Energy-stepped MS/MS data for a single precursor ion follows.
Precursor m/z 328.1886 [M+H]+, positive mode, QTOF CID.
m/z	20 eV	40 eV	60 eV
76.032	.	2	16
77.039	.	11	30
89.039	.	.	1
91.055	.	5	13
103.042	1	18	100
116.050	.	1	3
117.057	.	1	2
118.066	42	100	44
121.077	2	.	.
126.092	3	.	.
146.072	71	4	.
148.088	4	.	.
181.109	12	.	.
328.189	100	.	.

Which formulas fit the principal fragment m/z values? 181.109 C8H13N4O+; 146.072 C8H8N3+; 91.055 C7H7+; 77.039 C6H5+. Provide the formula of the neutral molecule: C16H21N7O. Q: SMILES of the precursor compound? COC1CN(Cc2ccc3c(c2)nnn3C)CC1c1cn(C)nn1.
